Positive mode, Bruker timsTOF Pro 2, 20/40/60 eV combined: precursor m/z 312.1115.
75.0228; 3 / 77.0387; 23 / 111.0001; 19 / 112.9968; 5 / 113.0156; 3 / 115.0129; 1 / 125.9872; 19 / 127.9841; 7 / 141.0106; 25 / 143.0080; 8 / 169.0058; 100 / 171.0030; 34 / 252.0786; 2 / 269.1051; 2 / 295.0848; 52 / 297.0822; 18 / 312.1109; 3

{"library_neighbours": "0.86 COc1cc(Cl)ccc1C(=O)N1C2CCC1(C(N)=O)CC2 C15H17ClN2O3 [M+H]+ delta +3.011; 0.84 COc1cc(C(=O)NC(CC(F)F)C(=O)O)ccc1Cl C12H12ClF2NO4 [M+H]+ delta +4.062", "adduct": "[M+H]+", "formula": "C14H18ClN3O3", "fragments": "295.0848 C14H16ClN2O3+; 169.0058 C8H6ClO2+; 141.0106 C7H6ClO+; 113.0156 C6H6Cl+; 111.0001 C6H4Cl+; 77.0387 C6H5+", "diagnostic_ions": "77.0387 = phenyl", "rdbe": "7", "groups": "amide, methoxy, urea, benzene ring, piperidine, aryl chloride", "smiles": "COc1cc(C(=O)N2CCC(NC(N)=O)CC2)ccc1Cl", "name": "[1-(4-chloro-3-methoxybenzoyl)piperidin-4-yl]urea"}
